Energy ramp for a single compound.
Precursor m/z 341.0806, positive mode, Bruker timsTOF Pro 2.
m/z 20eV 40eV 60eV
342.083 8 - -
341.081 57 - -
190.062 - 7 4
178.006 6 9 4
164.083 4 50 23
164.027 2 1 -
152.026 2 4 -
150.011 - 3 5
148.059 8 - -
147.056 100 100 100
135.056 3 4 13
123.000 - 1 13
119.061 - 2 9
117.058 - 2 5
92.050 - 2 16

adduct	[M+H]+
fragments	164.083 C8H10N3O+, 147.056 C8H7N2O+, 135.056 C7H7N2O+
formula	C17H13ClN4O2
smiles	O=C(NCc1ccc2[nH]c(=O)[nH]c2c1)c1cc2ccc(Cl)cc2[nH]1
